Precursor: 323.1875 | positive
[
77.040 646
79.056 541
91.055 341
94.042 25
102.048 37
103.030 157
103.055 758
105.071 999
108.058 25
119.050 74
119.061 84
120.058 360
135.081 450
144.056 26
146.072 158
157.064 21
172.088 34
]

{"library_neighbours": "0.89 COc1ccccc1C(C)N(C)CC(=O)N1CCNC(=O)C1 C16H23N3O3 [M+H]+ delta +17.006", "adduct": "[M+H]+", "formula": "C19H22N4O", "fragments": "135.081 C9H11O+, 105.071 C8H9+, 103.055 C8H7+, 79.056 C6H7+, 77.040 C6H5+", "name": "2-{4-[2-(4-methoxyphenyl)ethyl]piperazin-1-yl}pyridine-4-carbonitrile", "smiles": "COc1ccc(CCN2CCN(c3cc(C#N)ccn3)CC2)cc1", "instrument": "Bruker timsTOF Pro 2", "collision_energy": "60 eV", "ccs": "184.1"}
